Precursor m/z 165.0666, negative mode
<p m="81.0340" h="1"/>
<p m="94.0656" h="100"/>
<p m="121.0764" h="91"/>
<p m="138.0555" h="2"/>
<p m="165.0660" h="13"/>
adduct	[M-H]-
candidate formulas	C8H10N2O2 (-2.1 ppm)
formula	C8H10N2O2
fragments	121.0764 C7H9N2-
rdbe	5
smiles	Cn1ncc(C2CC2)c1C(=O)O
instrument	Orbitrap ID-X
collision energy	NCE 20
